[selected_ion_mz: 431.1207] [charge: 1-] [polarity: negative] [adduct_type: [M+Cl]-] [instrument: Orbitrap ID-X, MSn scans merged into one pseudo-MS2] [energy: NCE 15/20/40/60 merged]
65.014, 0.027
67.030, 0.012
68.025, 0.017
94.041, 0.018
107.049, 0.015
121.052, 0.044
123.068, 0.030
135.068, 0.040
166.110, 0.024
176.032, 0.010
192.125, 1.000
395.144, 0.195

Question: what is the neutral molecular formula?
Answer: C17H19F3N6O2
Question: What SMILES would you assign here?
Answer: CN1CCN(c2cc(NC(=O)Nc3ccc(OC(F)(F)F)cc3)ncn2)CC1
